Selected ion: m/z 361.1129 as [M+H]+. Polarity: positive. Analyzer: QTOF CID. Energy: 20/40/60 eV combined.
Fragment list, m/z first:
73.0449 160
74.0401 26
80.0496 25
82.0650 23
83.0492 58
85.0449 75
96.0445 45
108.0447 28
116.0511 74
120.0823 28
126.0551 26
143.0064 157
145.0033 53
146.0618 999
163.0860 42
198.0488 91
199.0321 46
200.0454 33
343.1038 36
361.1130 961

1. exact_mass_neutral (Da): 360.1052
2. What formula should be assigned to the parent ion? C16H20ClF2N2O3+
3. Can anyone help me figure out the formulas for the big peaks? 146.0618 C6H9FNO2+, 143.0064 C7H5ClF+, 116.0511 C5H7FNO+, 85.0449 C5H6F+, 73.0449 C4H6F+
4. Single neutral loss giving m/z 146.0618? C10H11ClFNO
5. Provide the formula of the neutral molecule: C16H19ClF2N2O3
6. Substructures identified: alcohol, urea, benzene ring, pyrrolidine, aryl fluoride, aryl chloride
7. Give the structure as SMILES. Fc1cc(C2OCCC2NC(=O)N2CCC(F)(CO)C2)ccc1Cl
